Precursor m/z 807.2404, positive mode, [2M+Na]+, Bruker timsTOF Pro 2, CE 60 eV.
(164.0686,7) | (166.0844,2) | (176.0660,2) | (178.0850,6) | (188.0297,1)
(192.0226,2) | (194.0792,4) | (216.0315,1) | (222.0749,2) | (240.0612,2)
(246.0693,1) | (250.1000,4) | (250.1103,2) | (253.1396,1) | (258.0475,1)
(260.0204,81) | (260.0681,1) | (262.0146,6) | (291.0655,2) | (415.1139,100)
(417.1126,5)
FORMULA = C18H21ClN4O4
FRAGMENTS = 194.0792 C8H13NNaO3+, 164.0686 C7H11NNaO2+
SMILES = Cc1c(C(=O)N(CCC(=O)O)C2CCOCC2)nnn1-c1ccccc1Cl
